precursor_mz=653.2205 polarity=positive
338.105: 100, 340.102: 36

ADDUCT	[2M+Na]+
FORMULA	C14H19ClFN3O2
INSTRUMENT	Bruker timsTOF Pro 2
COLLISION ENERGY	stepped 20/40/60 eV
CCS	261.8
